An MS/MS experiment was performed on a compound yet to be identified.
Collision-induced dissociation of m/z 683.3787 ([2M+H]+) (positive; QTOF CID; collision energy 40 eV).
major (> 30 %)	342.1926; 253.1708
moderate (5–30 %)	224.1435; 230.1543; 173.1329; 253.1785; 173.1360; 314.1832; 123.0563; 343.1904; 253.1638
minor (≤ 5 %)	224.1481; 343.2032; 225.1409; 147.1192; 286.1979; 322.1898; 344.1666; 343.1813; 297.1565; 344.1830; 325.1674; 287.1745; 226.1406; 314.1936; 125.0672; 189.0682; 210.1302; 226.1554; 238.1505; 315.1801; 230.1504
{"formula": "C18H23N5O2", "smiles": "CC(C)Cc1ccc(CC(=O)N2CC(n3cc(C(N)=O)nn3)C2)cc1"}
